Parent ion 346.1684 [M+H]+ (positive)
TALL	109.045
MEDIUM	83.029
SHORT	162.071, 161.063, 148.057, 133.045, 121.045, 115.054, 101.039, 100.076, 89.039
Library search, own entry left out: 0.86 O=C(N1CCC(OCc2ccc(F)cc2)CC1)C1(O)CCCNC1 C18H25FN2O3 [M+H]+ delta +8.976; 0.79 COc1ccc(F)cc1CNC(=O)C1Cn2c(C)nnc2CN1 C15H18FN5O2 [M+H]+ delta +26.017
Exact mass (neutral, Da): 345.1601
Formulas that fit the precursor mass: C17H20FN5O2 (+3.0 ppm), C10H28N5O4PS (+3.4 ppm), C14H24FN5O2S (-6.8 ppm), C12H23N7O3S (+8.2 ppm); 47 CHNOPSFCl formulas within 10 ppm
MolecularFormula: C17H20FN5O2
Which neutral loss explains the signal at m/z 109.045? C10H15N5O2
Predicted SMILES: CCNC(=O)C1CN(C(=O)c2nnn(Cc3ccc(F)cc3)c2C)C1
Molecule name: N-ethyl-1-{1-[(4-fluorophenyl)methyl]-5-methyl-1H-1,2,3-triazole-4-carbonyl}azetidine-3-carboxamide
MS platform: Bruker timsTOF Pro 2
CE: 60 eV
Collision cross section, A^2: 185.1
